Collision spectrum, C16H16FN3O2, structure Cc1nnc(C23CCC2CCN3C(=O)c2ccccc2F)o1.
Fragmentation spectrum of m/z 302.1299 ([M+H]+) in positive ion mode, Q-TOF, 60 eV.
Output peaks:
m/e,Relative (%),Ion
74.0157,9,
75.0235,16,
77.0393,2,
95.0299,90,C6H4F+
123.0258,100,C7H4FO+
